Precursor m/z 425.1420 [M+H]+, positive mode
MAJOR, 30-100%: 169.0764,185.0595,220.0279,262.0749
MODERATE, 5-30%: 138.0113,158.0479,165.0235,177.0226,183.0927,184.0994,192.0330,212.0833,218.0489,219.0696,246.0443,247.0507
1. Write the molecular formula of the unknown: C19H25ClN4O3S
2. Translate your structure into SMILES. CC1CN(C(=O)Nc2cnn(-c3ccc(Cl)cc3)c2C(C)C)CCS(=O)(=O)C1
3. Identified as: N-[1-(4-chlorophenyl)-5-(propan-2-yl)-1H-pyrazol-4-yl]-6-methyl-1,1-dioxo-1lambda6,4-thiazepane-4-carboxamide
4. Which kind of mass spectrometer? Bruker timsTOF Pro 2
5. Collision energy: 60 eV
6. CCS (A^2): 203.4
